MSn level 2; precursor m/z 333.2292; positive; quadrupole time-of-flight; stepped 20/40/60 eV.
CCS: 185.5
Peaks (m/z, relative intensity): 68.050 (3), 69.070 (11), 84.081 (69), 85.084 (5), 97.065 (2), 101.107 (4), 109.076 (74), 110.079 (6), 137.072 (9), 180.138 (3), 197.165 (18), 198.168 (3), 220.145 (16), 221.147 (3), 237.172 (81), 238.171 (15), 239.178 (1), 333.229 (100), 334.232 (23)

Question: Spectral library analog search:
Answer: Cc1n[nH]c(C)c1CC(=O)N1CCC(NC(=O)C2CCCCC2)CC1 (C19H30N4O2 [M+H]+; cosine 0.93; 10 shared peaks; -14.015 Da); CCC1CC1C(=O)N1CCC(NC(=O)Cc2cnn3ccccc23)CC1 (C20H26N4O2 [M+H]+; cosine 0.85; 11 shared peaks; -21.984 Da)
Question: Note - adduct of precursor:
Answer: [M+H]+
Question: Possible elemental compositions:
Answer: C18H28N4O2 (+2.1 ppm), C16H33N2O3P (-2.9 ppm), C13H29ClN8 (+4.7 ppm), C11H25FN10O (+6.7 ppm); 14 CHNOPSFCl formulas within 10 ppm
Question: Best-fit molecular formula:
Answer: C18H28N4O2
Question: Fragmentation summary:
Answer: 237.172 C12H21N4O+, 220.145 C12H18N3O+, 197.165 C11H21N2O+, 137.072 C7H9N2O+, 109.076 C6H9N2+, 101.107 C5H13N2+, 84.081 C5H10N+, 69.070 C5H9+
Question: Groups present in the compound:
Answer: amide; piperidine; pyrazole
Question: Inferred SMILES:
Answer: C1CCCC1C(=O)NC1CCCN(C(=O)Cc2c(C)n[nH]c2C)C1
